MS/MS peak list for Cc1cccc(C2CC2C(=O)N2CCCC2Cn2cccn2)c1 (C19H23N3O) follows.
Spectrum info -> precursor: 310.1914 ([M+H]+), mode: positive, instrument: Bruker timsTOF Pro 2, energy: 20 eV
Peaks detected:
big peaks (over 30%): 242.1544. mid-size peaks (5 to 30%): 152.1190, 159.0813, 310.1917. small peaks (up to 5%): 84.0811.
